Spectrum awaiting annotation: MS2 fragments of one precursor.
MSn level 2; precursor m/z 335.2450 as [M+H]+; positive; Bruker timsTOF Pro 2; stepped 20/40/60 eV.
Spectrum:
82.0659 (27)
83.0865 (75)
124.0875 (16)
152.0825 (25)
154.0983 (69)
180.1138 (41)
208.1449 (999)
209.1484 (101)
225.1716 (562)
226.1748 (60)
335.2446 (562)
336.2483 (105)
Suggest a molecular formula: C18H30N4O2. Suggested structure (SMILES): CC(C)(C)c1nc(N2CCC(NC(=O)CC3CCCC3)CC2)no1.
